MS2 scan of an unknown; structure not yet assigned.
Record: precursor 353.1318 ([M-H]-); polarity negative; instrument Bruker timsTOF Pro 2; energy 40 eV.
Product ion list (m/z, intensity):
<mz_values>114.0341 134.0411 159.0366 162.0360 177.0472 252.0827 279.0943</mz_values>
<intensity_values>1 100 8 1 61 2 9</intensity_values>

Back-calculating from [M-H]-, 353.1318 + 1.0073 yields a neutral mass of 354.1391 Da.
My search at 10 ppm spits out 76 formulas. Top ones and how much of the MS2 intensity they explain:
C13H19FN8OS +1.2 ppm, 100%
C11H21F2N6O3P +2.8 ppm, 99%
C20H19FN2O3 +3.1 ppm, 100%
C18H16F2N6 -3.9 ppm, 100%
C18H16F2N6 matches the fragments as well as C20H19FN2O3; still, the formula is C20H19FN2O3 (+3.1 ppm, RDBE 12).
Candidate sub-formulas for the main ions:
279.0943 C17H12FN2O-, loss of C3H6O2 (methyl acetate or propionic acid)
177.0472 C9H6FN2O-, loss of C11H12O2
159.0366 C9H4FN2-, loss of C11H14O3
134.0411 C8H5FN-, loss of C12H13NO3
We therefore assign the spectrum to COC(=O)CC(NC(=O)c1cc2cc(F)ccc2[nH]1)c1ccc(C)cc1, a compound of formula C20H19FN2O3.
